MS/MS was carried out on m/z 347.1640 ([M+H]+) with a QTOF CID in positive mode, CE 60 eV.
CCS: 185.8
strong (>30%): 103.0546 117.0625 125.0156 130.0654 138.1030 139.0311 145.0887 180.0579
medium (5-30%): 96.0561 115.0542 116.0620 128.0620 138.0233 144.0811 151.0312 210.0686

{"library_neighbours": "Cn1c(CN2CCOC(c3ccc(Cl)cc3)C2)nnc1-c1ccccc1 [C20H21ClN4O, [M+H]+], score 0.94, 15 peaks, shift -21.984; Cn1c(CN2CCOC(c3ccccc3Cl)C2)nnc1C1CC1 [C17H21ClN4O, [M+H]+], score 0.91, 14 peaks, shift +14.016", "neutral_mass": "346.1560", "formula": "C18H23ClN4O", "diagnostic_ions": "125.0156 = chlorobenzyl", "groups": "tertiary amine; benzene ring; morpholine; aryl chloride", "smiles": "Clc1ccc(C2CN(Cc3nnc4n3CCCCC4)CCO2)cc1", "name": "(2R)-2-(4-chlorophenyl)-4-({5H,6H,7H,8H,9H-[1,2,4]triazolo[4,3-a]azepin-3-yl}methyl)morpholine"}
